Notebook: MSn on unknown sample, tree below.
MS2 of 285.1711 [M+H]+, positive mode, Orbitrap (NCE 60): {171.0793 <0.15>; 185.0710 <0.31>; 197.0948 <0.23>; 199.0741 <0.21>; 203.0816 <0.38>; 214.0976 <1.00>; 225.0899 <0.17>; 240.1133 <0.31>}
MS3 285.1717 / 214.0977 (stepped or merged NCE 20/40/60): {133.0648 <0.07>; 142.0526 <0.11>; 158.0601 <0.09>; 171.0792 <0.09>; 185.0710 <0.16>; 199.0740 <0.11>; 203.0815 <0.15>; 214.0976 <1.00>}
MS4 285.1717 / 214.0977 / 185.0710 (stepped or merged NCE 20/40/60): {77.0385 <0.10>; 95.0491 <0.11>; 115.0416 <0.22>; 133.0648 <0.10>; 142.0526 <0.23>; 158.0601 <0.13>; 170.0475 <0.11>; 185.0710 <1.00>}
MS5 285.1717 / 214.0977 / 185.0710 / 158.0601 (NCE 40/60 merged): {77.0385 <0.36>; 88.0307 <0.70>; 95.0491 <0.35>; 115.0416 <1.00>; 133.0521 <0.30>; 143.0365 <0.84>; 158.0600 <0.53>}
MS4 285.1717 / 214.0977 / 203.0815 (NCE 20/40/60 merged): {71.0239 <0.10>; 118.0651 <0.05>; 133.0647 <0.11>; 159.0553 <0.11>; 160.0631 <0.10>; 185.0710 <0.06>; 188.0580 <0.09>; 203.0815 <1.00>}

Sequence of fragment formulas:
C16H21N4O+, minus C4H9N gives C12H12N3O+, minus CH3N gives C11H9N2O+, minus CHN gives C10H8NO+
{"formula": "C16H20N4O", "smiles": "COc1ccc(-c2ccnc(N3CCC(N)CC3)n2)cc1", "name": "1-[4-(4-methoxyphenyl)pyrimidin-2-yl]piperidin-4-amine"}
